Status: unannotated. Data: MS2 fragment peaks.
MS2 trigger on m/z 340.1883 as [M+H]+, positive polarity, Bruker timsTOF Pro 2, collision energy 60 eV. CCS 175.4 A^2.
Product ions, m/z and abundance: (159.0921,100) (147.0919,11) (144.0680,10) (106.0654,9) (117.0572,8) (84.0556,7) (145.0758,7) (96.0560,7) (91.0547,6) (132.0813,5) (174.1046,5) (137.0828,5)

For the [M+H]+ case the neutral comes to 340.1883 - 1.0073 = 339.1810 Da.
Accurate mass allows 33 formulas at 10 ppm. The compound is C17H21N7O (+0.8 ppm, 11 rings plus double bonds).
Given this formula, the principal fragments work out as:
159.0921 C10H11N2+, loss of C7H11N5O
147.0919 C9H11N2+, loss of C8H11N5O
145.0758 C9H9N2+, loss of C8H13N5O
144.0680 C9H8N2+, loss of C8H14N5O
84.0556 C3H6N3+, loss of C14H16N4O
Annotated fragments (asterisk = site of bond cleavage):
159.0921 *Cc1nc2cccc(C)c2n1C
147.0919 *c1nc2cccc(C)c2n1C
145.0758 *c1nc2cccc(C)c2n1C
144.0680 *c1nc2cccc(C)c2n1C
Compound: Cc1cccc2nc(CNC(=O)C3Cn4c(C)nnc4CN3)n(C)c12; Formula: C17H21N7O
